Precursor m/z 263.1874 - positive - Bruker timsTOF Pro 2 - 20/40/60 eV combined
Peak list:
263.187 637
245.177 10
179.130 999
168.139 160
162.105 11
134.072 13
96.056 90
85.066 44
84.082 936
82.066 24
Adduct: [M+H]+
Precursor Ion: C14H23N4O+
Fragments: 179.130 C9H15N4+; 168.139 C10H18NO+; 96.056 C4H6N3+; 85.066 C5H9O+; 84.082 C5H10N+
Diagnostic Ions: 84.082 = tetrahydropyridinium (piperidine type)
Formula: C14H22N4O
Rdbe: 6
Smiles: C1CN(C(=O)CC(C)C)CCC1Nc1cnccn1
Name: 3-methyl-1-{4-[(pyrazin-2-yl)amino]piperidin-1-yl}butan-1-one
